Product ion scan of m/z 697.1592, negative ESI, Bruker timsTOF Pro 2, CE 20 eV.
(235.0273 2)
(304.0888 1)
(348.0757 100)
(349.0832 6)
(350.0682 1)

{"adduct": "[2M-H]-", "formula": "C16H16ClN3O4", "fragments": "348.0757 C16H15ClN3O4-"}
